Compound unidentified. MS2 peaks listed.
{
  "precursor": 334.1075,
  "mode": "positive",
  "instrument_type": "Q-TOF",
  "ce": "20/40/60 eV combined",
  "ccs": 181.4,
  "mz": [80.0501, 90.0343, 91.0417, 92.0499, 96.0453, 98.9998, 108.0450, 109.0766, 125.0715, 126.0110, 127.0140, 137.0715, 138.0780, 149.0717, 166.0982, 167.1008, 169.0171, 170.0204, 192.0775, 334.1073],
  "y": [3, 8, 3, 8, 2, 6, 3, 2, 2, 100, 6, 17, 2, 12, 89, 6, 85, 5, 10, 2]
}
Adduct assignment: [M+H]+
From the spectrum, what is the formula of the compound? C15H16ClN5O2
Resolved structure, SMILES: Cn1cnc2c(c1=O)CCN(C(=O)NCc1ccc(Cl)cn1)C2
Which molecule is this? N-[(5-chloropyridin-2-yl)methyl]-3-methyl-4-oxo-3H,4H,5H,6H,7H,8H-pyrido[3,4-d]pyrimidine-7-carboxamide
